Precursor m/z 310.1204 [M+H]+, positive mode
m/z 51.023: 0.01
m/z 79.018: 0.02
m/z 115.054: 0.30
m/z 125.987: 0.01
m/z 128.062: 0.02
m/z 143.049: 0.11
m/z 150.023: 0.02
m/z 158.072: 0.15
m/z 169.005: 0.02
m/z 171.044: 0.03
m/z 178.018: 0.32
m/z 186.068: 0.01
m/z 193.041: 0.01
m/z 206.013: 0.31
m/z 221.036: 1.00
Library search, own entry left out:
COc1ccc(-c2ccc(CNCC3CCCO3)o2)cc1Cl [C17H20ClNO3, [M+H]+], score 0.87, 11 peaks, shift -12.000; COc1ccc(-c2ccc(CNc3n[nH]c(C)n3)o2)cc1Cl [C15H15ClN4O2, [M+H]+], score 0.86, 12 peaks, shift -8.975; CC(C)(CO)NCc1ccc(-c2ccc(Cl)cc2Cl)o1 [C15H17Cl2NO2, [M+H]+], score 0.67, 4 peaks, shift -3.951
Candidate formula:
C16H20ClNO3
Translate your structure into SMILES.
CCC(CO)NCc1ccc(-c2ccc(OC)c(Cl)c2)o1
Substance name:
2-({[5-(3-chloro-4-methoxyphenyl)furan-2-yl]methyl}amino)butan-1-ol
Instrument:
Orbitrap ID-X, MSn scans merged into one pseudo-MS2
CE:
NCE 20/30/40/60 merged
